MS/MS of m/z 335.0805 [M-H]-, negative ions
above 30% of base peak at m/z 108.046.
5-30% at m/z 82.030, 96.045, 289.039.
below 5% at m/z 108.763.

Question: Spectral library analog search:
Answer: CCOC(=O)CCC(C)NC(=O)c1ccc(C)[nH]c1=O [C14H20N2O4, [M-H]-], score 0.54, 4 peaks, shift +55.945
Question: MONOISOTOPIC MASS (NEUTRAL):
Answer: 336.0877
Question: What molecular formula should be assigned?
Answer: C16H17ClN2O4
Question: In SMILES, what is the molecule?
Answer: CCOC(=O)C(NC(=O)c1oc(C)nc1C)c1ccc(Cl)cc1
Question: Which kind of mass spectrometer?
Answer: Bruker timsTOF Pro 2
Question: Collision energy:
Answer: 40 eV
Question: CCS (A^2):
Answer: 182.8
